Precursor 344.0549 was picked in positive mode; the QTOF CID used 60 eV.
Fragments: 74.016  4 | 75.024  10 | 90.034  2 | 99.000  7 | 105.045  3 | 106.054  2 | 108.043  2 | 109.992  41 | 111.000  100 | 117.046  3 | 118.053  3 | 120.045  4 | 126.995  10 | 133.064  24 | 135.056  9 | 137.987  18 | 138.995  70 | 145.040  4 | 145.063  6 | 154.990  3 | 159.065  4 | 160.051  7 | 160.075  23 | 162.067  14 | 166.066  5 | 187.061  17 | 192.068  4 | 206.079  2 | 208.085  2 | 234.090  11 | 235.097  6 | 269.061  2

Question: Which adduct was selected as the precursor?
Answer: [M+H]+
Question: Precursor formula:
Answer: C15H11ClN5O3+
Question: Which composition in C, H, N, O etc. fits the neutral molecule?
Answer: C15H10ClN5O3
Question: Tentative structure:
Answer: O=C(Nc1ccc(-c2nnc[nH]2)cc1)c1cc(Cl)cc([N+](=O)[O-])c1
